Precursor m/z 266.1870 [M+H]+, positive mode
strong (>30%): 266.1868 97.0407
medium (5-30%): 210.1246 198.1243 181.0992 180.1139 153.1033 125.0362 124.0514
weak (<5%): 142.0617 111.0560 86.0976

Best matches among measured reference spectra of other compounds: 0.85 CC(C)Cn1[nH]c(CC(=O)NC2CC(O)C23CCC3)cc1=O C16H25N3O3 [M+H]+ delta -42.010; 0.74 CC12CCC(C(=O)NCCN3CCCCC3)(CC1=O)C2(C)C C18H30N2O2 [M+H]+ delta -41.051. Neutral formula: C14H23N3O2. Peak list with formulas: 180.1139 C9H14N3O+, 153.1033 C8H13N2O+, 97.0407 C4H5N2O+. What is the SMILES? CC(C)Cn1[nH]c(CC(=O)NC2CCCC2)cc1=O. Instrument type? Bruker timsTOF Pro 2. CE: 20/40/60 eV combined. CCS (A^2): 170.4.
